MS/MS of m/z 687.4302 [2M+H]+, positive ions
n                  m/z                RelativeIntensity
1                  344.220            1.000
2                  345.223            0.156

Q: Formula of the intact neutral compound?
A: C17H25N7O
Q: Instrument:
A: Bruker timsTOF Pro 2
Q: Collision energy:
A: 20 eV
Q: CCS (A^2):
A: 258.9
